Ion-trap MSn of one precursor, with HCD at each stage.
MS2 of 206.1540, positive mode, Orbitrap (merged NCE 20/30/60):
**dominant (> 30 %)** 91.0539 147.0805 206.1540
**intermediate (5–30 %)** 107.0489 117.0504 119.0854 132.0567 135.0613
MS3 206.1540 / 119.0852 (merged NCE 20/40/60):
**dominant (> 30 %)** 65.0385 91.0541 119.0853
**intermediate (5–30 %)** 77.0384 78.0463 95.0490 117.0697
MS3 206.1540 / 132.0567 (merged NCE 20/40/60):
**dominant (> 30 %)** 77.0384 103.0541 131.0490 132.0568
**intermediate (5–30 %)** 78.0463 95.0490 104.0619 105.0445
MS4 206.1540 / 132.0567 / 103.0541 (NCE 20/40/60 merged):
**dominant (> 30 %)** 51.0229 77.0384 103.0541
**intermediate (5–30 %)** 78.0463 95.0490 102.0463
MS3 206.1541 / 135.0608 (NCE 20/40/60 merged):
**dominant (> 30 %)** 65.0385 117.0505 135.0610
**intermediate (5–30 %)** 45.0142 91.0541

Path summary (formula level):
C13H20NO+, minus C4H9NO gives C9H11+
C13H20NO+, minus C4H12N gives C9H8O+, minus CHO gives C8H7+
Q: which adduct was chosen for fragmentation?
[M+H]+
Formula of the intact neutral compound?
C13H19NO
Which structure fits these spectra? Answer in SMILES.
CCCNC1CCc2c(O)cccc2C1
